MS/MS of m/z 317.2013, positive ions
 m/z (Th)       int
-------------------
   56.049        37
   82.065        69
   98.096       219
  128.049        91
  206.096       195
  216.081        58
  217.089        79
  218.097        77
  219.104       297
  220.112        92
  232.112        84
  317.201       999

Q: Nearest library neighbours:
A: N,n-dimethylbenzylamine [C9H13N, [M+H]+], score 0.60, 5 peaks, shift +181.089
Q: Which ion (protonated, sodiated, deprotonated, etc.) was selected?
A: [M+H]+
Q: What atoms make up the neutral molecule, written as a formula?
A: C22H24N2
Q: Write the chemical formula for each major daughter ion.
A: 219.104 C16H13N+, 206.096 C15H12N+, 98.096 C6H12N+
Q: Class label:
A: Quinolines and derivatives / Phenylquinolines
Q: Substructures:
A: secondary amine; benzene ring; pyridine; piperidine
Q: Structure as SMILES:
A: c1ccc(-c2cc(CCC3CCNCC3)c3ccccc3n2)cc1
Q: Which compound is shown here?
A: Pipequaline
Q: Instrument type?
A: Orbitrap ID-X, MSn scans merged into one pseudo-MS2
Q: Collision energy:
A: merged NCE 20/40/60
